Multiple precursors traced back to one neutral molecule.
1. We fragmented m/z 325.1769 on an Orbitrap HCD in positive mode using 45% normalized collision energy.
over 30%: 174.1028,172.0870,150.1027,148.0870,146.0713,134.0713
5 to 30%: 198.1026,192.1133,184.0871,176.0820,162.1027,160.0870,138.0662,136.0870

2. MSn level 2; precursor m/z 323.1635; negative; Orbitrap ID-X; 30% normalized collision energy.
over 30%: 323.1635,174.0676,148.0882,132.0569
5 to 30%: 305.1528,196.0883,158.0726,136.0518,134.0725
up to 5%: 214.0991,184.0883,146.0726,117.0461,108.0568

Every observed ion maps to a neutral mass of 324.1696 from 325.1769 as [M+H]+; 324.1708 from 323.1635 as [M-H]-.
- From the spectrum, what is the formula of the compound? C17H20N6O
- Label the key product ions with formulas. from the [M+H]+ precursor, 174.1028 C10H12N3+, 172.0870 C10H10N3+, 148.0870 C8H10N3+, 146.0713 C8H8N3+, 134.0713 C7H8N3+
- Give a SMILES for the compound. Cc1cc(NCC2CCC(c3nc(C4CC4)n[nH]3)O2)c(C#N)cn1
- Which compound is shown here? 4-({[(2R,5S)-5-(3-cyclopropyl-1H-1,2,4-triazol-5-yl)oxolan-2-yl]methyl}amino)-6-methylpyridine-3-carbonitrile
